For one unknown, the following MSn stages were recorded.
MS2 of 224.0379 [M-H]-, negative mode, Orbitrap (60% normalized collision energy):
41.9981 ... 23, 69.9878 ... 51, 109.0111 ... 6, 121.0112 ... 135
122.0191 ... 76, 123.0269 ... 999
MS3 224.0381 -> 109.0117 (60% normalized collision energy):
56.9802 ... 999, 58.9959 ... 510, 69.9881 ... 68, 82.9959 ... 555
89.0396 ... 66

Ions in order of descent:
C10H10NO3S- -(C4H5NO3)-> C6H5S-
1. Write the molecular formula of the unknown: C10H11NO3S
2. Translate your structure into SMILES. O=C(O)CNC(=O)c1cc2c(s1)CCC2
3. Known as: 2-{4H,5H,6H-cyclopenta[b]thiophen-2-ylformamido}acetic acid
